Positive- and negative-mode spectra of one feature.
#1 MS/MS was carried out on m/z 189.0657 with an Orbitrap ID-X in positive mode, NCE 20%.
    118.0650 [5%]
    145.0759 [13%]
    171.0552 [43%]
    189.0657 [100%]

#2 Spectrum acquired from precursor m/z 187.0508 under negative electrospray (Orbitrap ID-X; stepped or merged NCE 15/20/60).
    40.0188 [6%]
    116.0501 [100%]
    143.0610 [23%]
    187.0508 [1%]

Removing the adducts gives 188.0584 from 189.0657 as [M+H]+, 188.0581 from 187.0508 as [M-H]-.
Neutral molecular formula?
C10H8N2O2
Base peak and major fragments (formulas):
from the [M-H]- precursor, 143.0610 C9H7N2-
Into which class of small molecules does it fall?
Organoheterocyclic compounds > Azoles
Structure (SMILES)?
O=C(O)c1ccnn1-c1ccccc1
Compound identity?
1-phenyl-1H-pyrazole-5-carboxylic acid
